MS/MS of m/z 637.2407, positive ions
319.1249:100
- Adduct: [2M+H]+
- Formula: C17H16F2N2O2
- Annotate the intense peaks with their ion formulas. 319.1249 C17H17F2N2O2+
- Double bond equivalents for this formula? 10
- MS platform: Bruker timsTOF Pro 2
- Energy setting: 20 eV
- CCS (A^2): 225.5
